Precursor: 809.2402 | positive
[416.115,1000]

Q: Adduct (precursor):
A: [2M+Na]+
Q: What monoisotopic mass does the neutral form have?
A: 393.1259
Q: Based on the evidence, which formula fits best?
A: C20H19N5O2S
Q: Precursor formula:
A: C40H38N10NaO4S2+
Q: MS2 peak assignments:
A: 416.115 C20H19N5NaO2S+
Q: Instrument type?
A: Bruker timsTOF Pro 2
Q: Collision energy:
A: 20/40/60 eV combined
Q: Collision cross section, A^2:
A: 271.8
